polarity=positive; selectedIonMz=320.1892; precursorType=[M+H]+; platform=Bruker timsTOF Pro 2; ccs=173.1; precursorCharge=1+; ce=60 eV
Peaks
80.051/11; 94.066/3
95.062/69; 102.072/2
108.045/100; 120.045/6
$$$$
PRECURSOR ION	C16H23FN5O+
FORMULA	C16H22FN5O
GROUPS	amide; tertiary amine; pyrrolidine; pyrazole
SMILES	Cc1[nH]ccc1C(=O)NCC1CC(F)CN1Cc1ccnn1C
